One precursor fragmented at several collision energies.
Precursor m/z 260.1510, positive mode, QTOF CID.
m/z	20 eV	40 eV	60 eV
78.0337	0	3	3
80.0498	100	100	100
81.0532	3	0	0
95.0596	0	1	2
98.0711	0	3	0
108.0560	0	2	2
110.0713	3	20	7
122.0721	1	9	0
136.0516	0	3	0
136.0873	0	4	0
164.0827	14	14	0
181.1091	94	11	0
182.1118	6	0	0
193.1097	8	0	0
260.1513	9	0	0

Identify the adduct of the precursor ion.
[M+H]+
Formula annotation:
C13H17N5O
What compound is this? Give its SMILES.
Cn1cc(N2CCC(NCc3cc[nH]c3)C2=O)cn1
